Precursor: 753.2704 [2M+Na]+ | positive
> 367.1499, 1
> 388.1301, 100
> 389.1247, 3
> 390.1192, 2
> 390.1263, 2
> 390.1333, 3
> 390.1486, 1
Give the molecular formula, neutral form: C17H23N3O4S. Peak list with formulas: 388.1301 C17H23N3NaO4S+. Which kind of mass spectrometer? Bruker timsTOF Pro 2. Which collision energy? 20 eV. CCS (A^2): 272.7.
